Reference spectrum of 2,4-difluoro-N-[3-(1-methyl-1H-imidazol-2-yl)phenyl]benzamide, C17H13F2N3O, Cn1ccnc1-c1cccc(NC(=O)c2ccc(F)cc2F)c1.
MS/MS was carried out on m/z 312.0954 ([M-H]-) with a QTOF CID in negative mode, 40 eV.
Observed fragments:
67.027, 0.020
73.007, 0.071 "C6H-"
93.014, 1.000 "C6H2F-"
113.020, 0.689 "C6H3F2-"
198.069, 0.040 "C11H8N3O-"
